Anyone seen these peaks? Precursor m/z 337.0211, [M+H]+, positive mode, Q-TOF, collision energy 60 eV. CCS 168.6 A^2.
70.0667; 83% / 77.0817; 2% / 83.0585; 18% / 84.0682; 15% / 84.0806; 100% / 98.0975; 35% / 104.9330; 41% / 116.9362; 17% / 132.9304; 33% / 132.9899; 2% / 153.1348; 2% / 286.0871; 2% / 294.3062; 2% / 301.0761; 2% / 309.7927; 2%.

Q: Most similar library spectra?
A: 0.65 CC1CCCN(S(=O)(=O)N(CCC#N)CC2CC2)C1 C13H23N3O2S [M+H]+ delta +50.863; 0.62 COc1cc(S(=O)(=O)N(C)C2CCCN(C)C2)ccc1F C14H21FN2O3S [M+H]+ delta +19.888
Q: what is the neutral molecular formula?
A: C11H17BrN2O3S
Q: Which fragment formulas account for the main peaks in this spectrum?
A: 98.0975 C6H12N+, 84.0806 C5H10N+, 70.0667 C4H8N+
Q: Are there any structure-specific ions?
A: 84.0806 = tetrahydropyridinium (piperidine type)
Q: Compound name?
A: 5-bromo-N-methyl-N-(1-methylpiperidin-3-yl)furan-2-sulfonamide
Q: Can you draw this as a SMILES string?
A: CN1CCCC(N(C)S(=O)(=O)c2ccc(Br)o2)C1
